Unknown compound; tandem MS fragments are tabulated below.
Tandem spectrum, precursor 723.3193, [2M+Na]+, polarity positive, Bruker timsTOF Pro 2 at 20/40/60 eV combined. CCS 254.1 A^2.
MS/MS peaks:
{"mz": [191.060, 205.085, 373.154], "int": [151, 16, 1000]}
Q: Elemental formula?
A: C18H23FN2O4
Q: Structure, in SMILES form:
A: CC(=O)Nc1ccc(F)c(NC(=O)CC2(CC(=O)O)CCCCC2)c1
